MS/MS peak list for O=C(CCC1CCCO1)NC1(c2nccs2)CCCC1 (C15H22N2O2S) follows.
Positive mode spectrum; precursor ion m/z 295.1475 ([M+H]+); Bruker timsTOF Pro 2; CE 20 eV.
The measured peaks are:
n;Mass;Abundance
1;295.148;33
2;169.080;5
3;152.054;100
4;144.102;11
5;127.076;71
6;85.029;3
CCS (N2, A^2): 164.5
